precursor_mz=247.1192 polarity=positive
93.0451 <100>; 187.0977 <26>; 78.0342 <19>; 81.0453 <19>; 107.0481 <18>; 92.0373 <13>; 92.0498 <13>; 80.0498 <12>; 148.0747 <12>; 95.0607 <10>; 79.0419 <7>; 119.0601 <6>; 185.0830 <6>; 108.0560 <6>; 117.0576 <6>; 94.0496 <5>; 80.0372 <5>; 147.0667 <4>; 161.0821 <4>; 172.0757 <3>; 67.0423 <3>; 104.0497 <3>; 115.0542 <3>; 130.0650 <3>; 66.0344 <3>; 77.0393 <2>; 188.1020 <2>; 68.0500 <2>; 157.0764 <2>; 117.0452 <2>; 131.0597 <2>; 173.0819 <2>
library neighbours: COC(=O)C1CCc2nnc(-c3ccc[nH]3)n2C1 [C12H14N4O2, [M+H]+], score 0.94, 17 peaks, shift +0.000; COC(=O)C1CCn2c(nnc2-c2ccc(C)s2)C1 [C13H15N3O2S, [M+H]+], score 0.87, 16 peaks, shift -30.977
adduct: [M+H]+
candidate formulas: C12H14N4O2 (+1.0 ppm), C7H17F3N4S (-2.8 ppm), C10H19N2O3P (-5.7 ppm), C11H19ClN2O2 (-6.4 ppm), C11H18O6 (+6.4 ppm); 11 CHNOPSFCl formulas within 10 ppm
formula: C12H14N4O2
fragments: 187.0977 C10H11N4+, 93.0451 C5H5N2+, 92.0373 C5H4N2+
groups: ester, methoxy
smiles: COC(=O)C1CCn2c(nnc2-c2ccc[nH]2)C1
instrument: Bruker timsTOF Pro 2
collision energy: 60 eV
ccs: 154.0
